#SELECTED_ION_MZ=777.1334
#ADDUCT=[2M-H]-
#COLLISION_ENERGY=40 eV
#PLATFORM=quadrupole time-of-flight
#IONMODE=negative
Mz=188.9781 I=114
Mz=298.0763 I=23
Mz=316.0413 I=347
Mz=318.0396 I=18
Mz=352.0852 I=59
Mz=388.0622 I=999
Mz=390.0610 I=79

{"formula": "C16H20ClNO6S", "smiles": "CS(=O)(=O)c1ccc(Cl)c(C(=O)N(CCC(=O)O)C2CCOCC2)c1"}
